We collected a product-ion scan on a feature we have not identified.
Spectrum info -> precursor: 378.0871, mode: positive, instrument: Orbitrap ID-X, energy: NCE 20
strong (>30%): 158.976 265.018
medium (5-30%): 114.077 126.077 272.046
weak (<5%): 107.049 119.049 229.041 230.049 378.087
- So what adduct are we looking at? [M+H]+
- Neutral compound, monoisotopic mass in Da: 377.0810
- Formula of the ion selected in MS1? C17H18Cl2N5O+
- What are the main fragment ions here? 265.018 C14H11Cl2O+, 158.976 C7H5Cl2+, 126.077 C4H8N5+, 114.077 C3H8N5+
- Candidate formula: C17H17Cl2N5O
- DBE: 11
- Structure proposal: CCn1nnc(NCc2ccccc2OCc2ccc(Cl)cc2Cl)n1
